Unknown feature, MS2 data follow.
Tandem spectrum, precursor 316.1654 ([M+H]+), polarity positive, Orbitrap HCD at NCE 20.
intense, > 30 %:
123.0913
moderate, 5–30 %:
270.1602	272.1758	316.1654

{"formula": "C17H21N3O3", "smiles": "c1cccc2c1C(C(=O)O)N(Cc1ccn(C(C)C)n1)CCO2"}
